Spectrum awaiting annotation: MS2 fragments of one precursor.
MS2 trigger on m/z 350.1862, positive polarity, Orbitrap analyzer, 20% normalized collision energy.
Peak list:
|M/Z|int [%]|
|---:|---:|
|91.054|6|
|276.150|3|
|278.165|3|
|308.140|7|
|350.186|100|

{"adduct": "[M+H]+", "neutral_mass": "349.1790", "fragments": "308.140 C18H18N3O2+, 278.165 C18H20N3+, 91.054 C7H7+", "diagnostic_ions": "91.054 = benzyl/tropylium", "formula": "C21H23N3O2", "name": "ethyl 4-[benzyl(propan-2-yl)amino]quinazoline-2-carboxylate", "smiles": "n1c(C(=O)OCC)nc(N(Cc2ccccc2)C(C)C)c2ccccc12"}
